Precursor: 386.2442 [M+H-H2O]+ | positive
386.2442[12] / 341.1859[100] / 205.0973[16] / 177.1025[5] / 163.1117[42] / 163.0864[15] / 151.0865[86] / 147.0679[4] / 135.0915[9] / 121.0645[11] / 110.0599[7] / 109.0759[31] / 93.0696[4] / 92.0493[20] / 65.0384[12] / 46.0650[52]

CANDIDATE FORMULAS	C22H33N3O4 (+0.9 ppm), C25H32F3N (-3.0 ppm), C20H38NO5P (-3.2 ppm), C16H34N7O3P (+3.5 ppm); 24 CHNOPSFCl formulas within 5 ppm
FORMULA	C22H33N3O4
PRECURSOR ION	C22H32N3O3+
FRAGMENTS	205.0973 C11H13N2O2+; 163.1117 C11H15O+; 151.0865 C8H11N2O+; 109.0759 C6H9N2+; 92.0493 C6H6N+
GROUPS	ester; amide; piperidine; pyrrolidine
SMILES	Cc1[nH]c(C(=O)N2CCC(CC(=O)N3CCCC3)CC2)c(C)c1C(=O)OC(C)C
NAME	PROPAN-2-YL 2,4-DIMETHYL-5-{4-[2-OXO-2-(PYRROLIDIN-1-YL)ETHYL]PIPERIDINE-1-CARBONYL}-1H-PYRROLE-3-CARBOXYLATE
INSTRUMENT	Orbitrap ID-X, MSn scans merged into one pseudo-MS2
COLLISION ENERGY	NCE 15/20/40/60 merged
